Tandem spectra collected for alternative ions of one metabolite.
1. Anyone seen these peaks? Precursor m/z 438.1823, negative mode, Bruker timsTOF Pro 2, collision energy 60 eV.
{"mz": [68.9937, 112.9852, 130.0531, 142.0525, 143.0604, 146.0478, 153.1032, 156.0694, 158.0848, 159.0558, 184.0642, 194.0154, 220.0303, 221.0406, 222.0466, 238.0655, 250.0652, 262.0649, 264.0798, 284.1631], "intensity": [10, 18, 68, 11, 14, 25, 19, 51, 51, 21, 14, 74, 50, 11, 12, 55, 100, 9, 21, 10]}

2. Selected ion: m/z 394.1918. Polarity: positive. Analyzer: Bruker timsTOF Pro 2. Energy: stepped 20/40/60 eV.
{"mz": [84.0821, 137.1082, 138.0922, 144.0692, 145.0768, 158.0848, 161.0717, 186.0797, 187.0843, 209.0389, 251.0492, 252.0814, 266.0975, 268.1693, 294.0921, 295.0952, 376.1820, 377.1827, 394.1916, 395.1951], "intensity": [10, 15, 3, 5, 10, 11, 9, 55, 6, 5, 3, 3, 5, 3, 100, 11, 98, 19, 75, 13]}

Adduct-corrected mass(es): 393.1841 from 438.1823 as [M+HCOO]-; 393.1845 from 394.1918 as [M+H]+.
1. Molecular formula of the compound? C18H27N5O3S
2. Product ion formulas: from the [M+H]+ precursor, 376.1820 C18H26N5O2S+, 294.0921 C13H16N3O3S+, 158.0848 C10H10N2+, 145.0768 C9H9N2+, 137.1082 C8H13N2+
3. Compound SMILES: c1(S(=O)(=O)N(C)C)ccc2c(c1)nc(CCC(=O)NCC1CCCN1)n2C
4. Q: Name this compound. 3-[5-(dimethylsulfamoyl)-1-methyl-1H-1,3-benzodiazol-2-yl]-N-[(pyrrolidin-2-yl)methyl]propanamide
